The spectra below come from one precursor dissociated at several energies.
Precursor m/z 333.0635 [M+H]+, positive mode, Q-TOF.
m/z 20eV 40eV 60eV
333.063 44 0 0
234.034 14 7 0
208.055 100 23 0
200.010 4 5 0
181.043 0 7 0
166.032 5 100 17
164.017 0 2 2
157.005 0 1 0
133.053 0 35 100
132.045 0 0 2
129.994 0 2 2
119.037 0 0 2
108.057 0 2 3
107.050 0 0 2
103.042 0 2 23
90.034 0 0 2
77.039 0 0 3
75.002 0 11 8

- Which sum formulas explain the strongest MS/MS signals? 234.034 C10H8N3O2S+
- Formula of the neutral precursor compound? C12H11F3N4O2S
- Proposed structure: COc1cccc(-c2nsc(NC(=O)NCC(F)(F)F)n2)c1
